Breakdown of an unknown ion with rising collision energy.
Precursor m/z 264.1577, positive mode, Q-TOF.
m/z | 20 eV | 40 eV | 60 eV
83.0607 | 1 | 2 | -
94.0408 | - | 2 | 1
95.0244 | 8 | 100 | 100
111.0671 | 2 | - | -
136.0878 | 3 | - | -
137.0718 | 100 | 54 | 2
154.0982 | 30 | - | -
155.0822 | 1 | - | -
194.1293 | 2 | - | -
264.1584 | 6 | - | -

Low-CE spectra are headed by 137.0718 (C7H9N2O+); high-CE spectra are headed by 95.0244 (C4H3N2O+).
Adduct: [M+H]+
Formula: C11H17N7O
Smiles: CC(C)n1ccc(C(=O)NC(C)(C)c2nnn[nH]2)n1
